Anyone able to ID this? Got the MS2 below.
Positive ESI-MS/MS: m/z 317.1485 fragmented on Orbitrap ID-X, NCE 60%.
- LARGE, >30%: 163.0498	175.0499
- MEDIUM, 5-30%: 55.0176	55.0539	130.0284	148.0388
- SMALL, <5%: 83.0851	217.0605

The [M+H]+ assignment implies a neutral mass of 317.1485 - 1.0073 = 316.1412 Da.
Formula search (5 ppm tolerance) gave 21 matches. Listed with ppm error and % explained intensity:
C10H17FN8O3 +1.5 ppm, 52%
C17H20N2O4 -3.4 ppm, 100%
C8H22FN6O4P -3.8 ppm, 53%
Note: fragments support C17H20N2O4 best. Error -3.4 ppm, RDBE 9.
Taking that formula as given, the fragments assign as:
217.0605 C11H9N2O3+, loss of C6H12O
175.0499 C9H7N2O2+, loss of C8H14O2
163.0498 C8H7N2O2+, loss of C9H14O2
55.0539 C4H7+, loss of C13H14N2O4
55.0176 C3H3O+, loss of C14H18N2O3
Pieces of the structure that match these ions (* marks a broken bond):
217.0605 *C(=O)CCn1[nH]c(=O)c2ccccc2c1=O
175.0499 *Cn1[nH]c(=O)c2ccccc2c1=O
163.0498 *n1[nH]c(=O)c2ccccc2c1=O
55.0176 *CCC(*)=O
Candidate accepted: O=C(CCn1[nH]c(=O)c2ccccc2c1=O)OC1CCCCC1, C17H20N2O4.
